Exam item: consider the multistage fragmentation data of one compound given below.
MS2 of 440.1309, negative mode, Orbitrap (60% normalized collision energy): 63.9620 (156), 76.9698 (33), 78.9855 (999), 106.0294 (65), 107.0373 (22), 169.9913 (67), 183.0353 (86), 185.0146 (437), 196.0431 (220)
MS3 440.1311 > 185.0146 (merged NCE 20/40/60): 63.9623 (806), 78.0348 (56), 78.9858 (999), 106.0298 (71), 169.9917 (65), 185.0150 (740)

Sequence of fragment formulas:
C19H26N3O5S2- -(C12H19N2O2S)-> C7H7NO3S-
How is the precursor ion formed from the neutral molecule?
[M-H]-
Neutral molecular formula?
C19H27N3O5S2
Which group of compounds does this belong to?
Benzenoids > Benzene and substituted derivatives > Sulfanilides
Q: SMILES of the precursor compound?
CN(CCOc1ccc(NS(C)(=O)=O)cc1)CCc1ccc(NS(C)(=O)=O)cc1
Name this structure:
Dofetilide
